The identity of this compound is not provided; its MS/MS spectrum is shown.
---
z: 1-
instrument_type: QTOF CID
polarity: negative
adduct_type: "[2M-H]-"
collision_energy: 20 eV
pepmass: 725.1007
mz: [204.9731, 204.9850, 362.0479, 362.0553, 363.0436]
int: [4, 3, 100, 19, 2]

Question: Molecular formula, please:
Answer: C14H18ClNO6S
Question: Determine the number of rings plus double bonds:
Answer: 6
Question: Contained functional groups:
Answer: carboxylic acid; methoxy; sulfonamide; benzene ring; pyrrolidine; aryl chloride
Question: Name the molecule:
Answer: 1-(4-chloro-2-methoxybenzenesulfonyl)-2-(methoxymethyl)pyrrolidine-2-carboxylic acid
Question: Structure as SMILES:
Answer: COCC1(C(=O)O)CCCN1S(=O)(=O)c1ccc(Cl)cc1OC
